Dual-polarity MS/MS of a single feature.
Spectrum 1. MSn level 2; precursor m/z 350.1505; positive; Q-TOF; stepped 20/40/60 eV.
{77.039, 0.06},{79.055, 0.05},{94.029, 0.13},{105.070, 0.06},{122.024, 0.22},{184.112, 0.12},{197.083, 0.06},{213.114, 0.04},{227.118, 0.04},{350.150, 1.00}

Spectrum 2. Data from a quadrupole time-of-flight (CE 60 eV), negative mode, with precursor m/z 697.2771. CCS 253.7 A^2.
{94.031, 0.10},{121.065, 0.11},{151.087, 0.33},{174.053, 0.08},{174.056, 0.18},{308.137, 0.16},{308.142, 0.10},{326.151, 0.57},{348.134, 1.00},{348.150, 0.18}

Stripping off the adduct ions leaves 349.1432 from 350.1505 as [M+H]+, 349.1422 from 697.2771 as [2M-H]-.
- Formula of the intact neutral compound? C20H19N3O3
- Annotate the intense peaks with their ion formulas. from the [2M-H]- precursor, 348.134 C20H18N3O3-; 121.065 C8H9O-; 94.031 C5H4NO-
- Enter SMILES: Cc1cccc(Oc2cc(CNC(=O)c3cc[nH]c(=O)c3)ccn2)c1C
